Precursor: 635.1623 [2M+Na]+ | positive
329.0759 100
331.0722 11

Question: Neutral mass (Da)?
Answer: 306.0861
Question: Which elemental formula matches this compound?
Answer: C15H18N2OS2
Question: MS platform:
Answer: Bruker timsTOF Pro 2
Question: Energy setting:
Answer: 20 eV
Question: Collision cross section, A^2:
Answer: 253.2
